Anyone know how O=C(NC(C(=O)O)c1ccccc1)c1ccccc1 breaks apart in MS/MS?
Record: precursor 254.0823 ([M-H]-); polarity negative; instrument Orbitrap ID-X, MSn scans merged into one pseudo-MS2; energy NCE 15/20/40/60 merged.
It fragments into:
**large [above 30% of base peak]** 210.0923 [C14H12NO-]
**medium [5-30%]** 224.0717; 121.0295; 104.0507 [C7H6N-]
**small [below 5%]** 132.0456 [C8H6NO-]; 41.9984 [CNO-]
